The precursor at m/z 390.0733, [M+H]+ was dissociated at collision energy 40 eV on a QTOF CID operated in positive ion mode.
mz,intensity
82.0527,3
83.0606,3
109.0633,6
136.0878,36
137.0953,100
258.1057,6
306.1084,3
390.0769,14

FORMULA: C15H14F3N3O4S
GROUPS: carboxylic acid, sulfonamide, benzene ring, pyrazole, trifluoromethyl
SMILES: O=C(O)c1ccc(S(=O)(=O)Nc2cc3n(n2)CCCC3)cc1C(F)(F)F
NAME: 4-({4H,5H,6H,7H-pyrazolo[1,5-a]pyridin-2-yl}sulfamoyl)-2-(trifluoromethyl)benzoic acid
